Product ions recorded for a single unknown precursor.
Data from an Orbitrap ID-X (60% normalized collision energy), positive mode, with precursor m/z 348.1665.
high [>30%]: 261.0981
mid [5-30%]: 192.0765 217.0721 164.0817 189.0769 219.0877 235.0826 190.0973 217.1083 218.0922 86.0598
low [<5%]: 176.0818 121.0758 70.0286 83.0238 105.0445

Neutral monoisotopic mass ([M+H]+): 348.1665 - 1.0073 = 347.1592 Da
Within 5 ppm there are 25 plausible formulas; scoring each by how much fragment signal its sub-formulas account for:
C14H23F2N5OS +0.2 ppm, 80%
C16H21N5O4 -0.4 ppm, 100%
C16H29NO3S2 +1.0 ppm, 73%
C10H22N9O3P +2.6 ppm, 81%
We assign C16H21N5O4, which fits the MS/MS peaks best (-0.4 ppm; RDBE = 9).
Proposed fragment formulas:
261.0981 C12H13N4O3+, loss of morpholine (C4H9NO)
235.0826 C10H11N4O3+, loss of C6H11NO
219.0877 C10H11N4O2+, loss of C6H11NO2
217.1083 C11H13N4O+, loss of C5H9NO3
217.0721 C10H9N4O2+, loss of C6H13NO2
189.0769 C9H9N4O+, loss of C7H13NO3
86.0598 C4H8NO+, loss of C12H14N4O3
Bond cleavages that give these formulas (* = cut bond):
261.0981 *CCn1c(=O)c2c(nc3oc(C)c(C)n32)n(C)c1=O
235.0826 *n1c(=O)c2c(nc3oc(C)c(C)n32)n(C)c1=O
86.0598 *N1CCOCC1
Verdict: Cc1oc2nc3c(c(=O)n(CCN4CCOCC4)c(=O)n3C)n2c1C (formula C16H21N5O4).
